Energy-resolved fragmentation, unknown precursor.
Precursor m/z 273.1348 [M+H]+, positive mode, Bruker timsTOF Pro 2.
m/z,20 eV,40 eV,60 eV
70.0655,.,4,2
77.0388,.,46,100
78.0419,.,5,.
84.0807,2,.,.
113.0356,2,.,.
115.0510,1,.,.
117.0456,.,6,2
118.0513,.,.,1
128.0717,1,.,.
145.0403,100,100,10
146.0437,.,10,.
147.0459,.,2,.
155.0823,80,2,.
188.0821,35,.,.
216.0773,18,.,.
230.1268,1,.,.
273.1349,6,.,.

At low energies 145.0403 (C8H5N2O+) dominates the spectrum; 77.0388 (C6H5+) does so at high energies.
Formula: C14H16N4O2
Smiles: CN(CC(=O)NC1CC1)c1nc(-c2ccccc2)no1
